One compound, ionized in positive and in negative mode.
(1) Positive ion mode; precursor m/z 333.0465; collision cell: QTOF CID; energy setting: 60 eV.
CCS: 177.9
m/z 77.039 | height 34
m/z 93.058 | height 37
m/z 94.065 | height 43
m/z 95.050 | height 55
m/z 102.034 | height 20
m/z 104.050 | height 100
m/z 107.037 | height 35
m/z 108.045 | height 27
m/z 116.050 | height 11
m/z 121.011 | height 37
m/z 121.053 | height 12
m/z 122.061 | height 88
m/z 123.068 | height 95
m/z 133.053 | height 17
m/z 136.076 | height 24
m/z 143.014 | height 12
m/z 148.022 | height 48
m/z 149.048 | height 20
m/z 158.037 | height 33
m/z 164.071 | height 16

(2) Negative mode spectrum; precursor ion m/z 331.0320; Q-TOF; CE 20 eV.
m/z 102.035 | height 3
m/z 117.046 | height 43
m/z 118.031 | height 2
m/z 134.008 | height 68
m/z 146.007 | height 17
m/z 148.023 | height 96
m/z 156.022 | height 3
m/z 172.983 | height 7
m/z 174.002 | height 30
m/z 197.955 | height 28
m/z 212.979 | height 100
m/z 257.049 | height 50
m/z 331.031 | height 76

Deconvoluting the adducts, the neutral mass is 332.0392 from 333.0465 as [M+H]+, 332.0393 from 331.0320 as [M-H]-.
- Formula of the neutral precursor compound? C16H13ClN2O2S
- Product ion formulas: from the [M-H]- precursor, 212.979 C9H6ClO2S-, 197.955 C8H3ClO2S-, 174.002 C9H4NOS-, 148.023 C8H6NS-, 134.008 C7H4NS-
- Molecule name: N-(2-chloro-5-methoxyphenyl)-2-[(4-cyanophenyl)sulfanyl]acetamide
- What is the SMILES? COc1ccc(Cl)c(NC(=O)CSc2ccc(C#N)cc2)c1
